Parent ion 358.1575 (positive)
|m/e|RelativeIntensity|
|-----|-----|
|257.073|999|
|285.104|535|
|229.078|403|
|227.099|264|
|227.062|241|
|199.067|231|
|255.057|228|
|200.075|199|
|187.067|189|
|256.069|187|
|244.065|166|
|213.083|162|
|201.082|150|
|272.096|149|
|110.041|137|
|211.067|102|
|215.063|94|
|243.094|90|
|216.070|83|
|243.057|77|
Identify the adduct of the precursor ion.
[M+H]+
Which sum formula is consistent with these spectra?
C19H20FN3O3
Formula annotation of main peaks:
285.104 C16H14FN2O2+; 257.073 C14H10FN2O2+; 229.078 C13H10FN2O+; 227.099 C14H12FN2+; 227.062 C13H8FN2O+
Which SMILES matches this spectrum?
CCn1c(-c2ccc(OCC(=O)NC)c(OC)c2)nc2cc(F)ccc21
Library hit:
2-[4-(1-ethyl-5-fluoro-1H-1,3-benzodiazol-2-yl)-2-methoxyphenoxy]-N-methylacetamide
Which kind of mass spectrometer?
Bruker timsTOF Pro 2
Which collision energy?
60 eV
Collision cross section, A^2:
190.8
